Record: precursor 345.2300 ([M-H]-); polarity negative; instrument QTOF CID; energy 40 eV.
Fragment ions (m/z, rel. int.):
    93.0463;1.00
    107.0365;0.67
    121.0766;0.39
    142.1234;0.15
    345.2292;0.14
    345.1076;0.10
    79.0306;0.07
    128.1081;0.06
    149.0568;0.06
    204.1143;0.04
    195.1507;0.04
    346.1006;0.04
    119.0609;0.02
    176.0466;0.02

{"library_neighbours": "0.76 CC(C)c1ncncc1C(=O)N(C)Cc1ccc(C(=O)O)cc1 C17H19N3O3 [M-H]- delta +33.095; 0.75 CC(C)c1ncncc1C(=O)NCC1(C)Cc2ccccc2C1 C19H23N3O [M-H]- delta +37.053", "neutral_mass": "346.2369", "candidate_formulas": "C19H30N4O2 (+1.2 ppm), C19H38OS2 (+2.5 ppm), C14H31ClN8 (+3.6 ppm), C19H35FO2S (+8.9 ppm); 16 CHNOPSFCl formulas within 10 ppm", "formula": "C19H30N4O2", "precursor_ion": "C19H29N4O2-", "fragments": "142.1234 C8H16NO-; 121.0766 C7H9N2-; 93.0463 C5H5N2-", "smiles": "C(CC)C(CC)C(=O)N1CCC(NC(=O)c2cncnc2C(C)C)C1", "name": "N-[(3S)-1-(2-ethylpentanoyl)pyrrolidin-3-yl]-4-(propan-2-yl)pyrimidine-5-carboxamide"}
